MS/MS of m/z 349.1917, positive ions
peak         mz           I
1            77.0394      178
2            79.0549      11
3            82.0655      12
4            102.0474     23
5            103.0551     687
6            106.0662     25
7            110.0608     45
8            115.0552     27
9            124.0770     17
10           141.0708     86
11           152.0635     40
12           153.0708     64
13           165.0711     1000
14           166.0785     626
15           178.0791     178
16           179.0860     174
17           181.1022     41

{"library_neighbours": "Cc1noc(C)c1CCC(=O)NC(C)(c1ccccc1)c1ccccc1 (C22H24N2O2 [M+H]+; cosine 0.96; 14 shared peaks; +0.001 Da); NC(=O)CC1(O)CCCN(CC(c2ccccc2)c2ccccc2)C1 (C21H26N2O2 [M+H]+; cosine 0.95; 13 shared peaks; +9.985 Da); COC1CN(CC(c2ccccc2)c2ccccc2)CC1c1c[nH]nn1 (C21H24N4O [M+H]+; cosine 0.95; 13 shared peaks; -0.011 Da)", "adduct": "[M+H]+", "formula": "C22H24N2O2", "diagnostic_ions": "77.0394 = phenyl", "rdbe": "12", "smiles": "Cc1noc(C)c1CCC(=O)NC(Cc1ccccc1)c1ccccc1", "instrument": "Bruker timsTOF Pro 2", "collision_energy": "60 eV", "ccs": "182.9"}
